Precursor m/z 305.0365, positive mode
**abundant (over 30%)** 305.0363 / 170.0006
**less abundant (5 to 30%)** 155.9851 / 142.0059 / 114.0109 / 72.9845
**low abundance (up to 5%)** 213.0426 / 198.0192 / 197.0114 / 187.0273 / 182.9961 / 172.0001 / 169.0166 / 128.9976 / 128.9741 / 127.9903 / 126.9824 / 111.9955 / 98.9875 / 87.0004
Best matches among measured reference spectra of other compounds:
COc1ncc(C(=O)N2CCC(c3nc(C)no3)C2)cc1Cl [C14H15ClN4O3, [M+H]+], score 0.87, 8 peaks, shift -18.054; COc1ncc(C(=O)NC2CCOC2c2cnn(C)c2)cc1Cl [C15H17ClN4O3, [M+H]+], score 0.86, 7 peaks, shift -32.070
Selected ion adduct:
[M+H]+
What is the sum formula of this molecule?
C11H13ClN2O4S
Output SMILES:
COc1ncc(C(=O)NC2CCS(=O)(=O)C2)cc1Cl
Instrument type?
Bruker timsTOF Pro 2
Collision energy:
20/40/60 eV combined
CCS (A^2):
171.1
